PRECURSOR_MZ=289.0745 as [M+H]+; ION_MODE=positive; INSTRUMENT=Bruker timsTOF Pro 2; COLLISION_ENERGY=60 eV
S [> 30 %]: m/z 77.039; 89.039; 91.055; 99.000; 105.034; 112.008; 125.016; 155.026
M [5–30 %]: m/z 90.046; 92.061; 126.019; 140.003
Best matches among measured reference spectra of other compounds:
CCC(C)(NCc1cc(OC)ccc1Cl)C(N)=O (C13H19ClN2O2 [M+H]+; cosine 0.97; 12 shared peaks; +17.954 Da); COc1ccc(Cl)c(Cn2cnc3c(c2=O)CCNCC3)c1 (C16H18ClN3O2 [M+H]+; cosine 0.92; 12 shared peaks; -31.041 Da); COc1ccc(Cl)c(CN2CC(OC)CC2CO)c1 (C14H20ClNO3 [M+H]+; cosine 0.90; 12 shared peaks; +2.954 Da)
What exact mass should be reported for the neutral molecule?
288.0666
Formula:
C15H13ClN2O2
Key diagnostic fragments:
125.016 = chlorobenzyl; 91.055 = benzyl/tropylium; 77.039 = phenyl
Write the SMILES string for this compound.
COc1ccc(Cl)c(Cn2ccc(C)c(C#N)c2=O)c1
